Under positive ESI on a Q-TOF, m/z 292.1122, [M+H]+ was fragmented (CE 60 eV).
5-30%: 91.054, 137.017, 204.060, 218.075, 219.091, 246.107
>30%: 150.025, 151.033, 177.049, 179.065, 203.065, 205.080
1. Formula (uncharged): C14H17N3O2S
2. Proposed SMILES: Cc1nc(NC(C)C(=O)O)c2c3c(sc2n1)CCCC3
3. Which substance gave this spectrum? 2-({5-methyl-8-thia-4,6-diazatricyclo[7.4.0.0,2,7]trideca-1(9),2,4,6-tetraen-3-yl}amino)propanoic acid
